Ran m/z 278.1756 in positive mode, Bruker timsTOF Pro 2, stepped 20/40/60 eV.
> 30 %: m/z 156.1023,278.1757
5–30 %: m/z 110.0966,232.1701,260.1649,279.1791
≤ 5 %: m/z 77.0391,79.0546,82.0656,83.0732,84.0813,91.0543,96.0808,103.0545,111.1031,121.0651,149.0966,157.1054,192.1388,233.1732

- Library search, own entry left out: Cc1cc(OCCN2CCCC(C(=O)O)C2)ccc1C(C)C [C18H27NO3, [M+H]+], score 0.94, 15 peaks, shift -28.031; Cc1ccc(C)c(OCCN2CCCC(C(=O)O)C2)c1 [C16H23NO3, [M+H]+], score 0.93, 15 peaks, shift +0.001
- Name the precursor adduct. [M+H]+
- Elemental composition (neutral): C16H23NO3
- Characteristic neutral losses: CH2O2 (formic acid (or H2O + CO)) to 232.1701
- SMILES: CCc1cccc(OCCN2CCCC(C(=O)O)C2)c1
